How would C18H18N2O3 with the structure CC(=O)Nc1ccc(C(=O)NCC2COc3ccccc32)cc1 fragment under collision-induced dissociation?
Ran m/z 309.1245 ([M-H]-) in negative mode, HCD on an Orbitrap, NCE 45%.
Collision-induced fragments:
1) 41.9980,0.42 [CNO-]
2) 92.0499,0.45 [C6H6N-]
3) 93.0339,0.09 [C6H5O-]
4) 117.0452,0.23 [C7H5N2-]
5) 119.0496,0.18 [C8H7O-]
6) 133.0526,0.16 [C8H7NO-]
7) 134.0604,0.93 [C8H8NO-]
8) 135.0557,0.35 [C7H7N2O-]
9) 147.0682,0.20 [C9H9NO-]
10) 148.0759,0.13 [C9H10NO-]
11) 159.0555,0.62 [C9H7N2O-]
12) 177.0660,0.64 [C9H9N2O2-]
13) 189.0659,1.00 [C10H9N2O2-]
14) 203.0817,0.40 [C11H11N2O2-]
15) 267.1129,0.26 [C16H15N2O2-]
16) 309.1234,0.77 [C18H17N2O3-]
